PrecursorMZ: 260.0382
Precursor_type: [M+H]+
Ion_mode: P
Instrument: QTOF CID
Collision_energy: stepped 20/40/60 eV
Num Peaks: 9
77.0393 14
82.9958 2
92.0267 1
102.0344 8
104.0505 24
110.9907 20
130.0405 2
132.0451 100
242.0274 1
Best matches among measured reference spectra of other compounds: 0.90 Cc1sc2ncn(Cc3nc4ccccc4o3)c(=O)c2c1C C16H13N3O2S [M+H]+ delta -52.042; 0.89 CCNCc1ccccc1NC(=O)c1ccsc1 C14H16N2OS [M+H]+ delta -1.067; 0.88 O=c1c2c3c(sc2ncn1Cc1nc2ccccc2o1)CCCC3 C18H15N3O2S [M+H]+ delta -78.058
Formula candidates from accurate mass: C5H11ClFN5O2S (+1.2 ppm), C13H7ClFN3 (-1.3 ppm), C13H9NO3S (+2.4 ppm), C11H11F2NS2 (+3.2 ppm); 28 CHNOPSFCl formulas within 10 ppm
Composition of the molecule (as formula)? C13H9NO3S
Hallmark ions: 77.0393 = phenyl
Please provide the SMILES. O=C(OCc1nc2ccccc2o1)c1ccsc1
What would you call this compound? (1,3-benzoxazol-2-yl)methyl thiophene-3-carboxylate
